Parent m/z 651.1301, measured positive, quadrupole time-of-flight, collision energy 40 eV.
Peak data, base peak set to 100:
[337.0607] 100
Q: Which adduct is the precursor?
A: [2M+Na]+
Q: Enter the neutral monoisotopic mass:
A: 314.0701
Q: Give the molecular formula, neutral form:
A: C14H13F3N2OS
Q: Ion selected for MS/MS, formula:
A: C28H26F6N4NaO2S2+
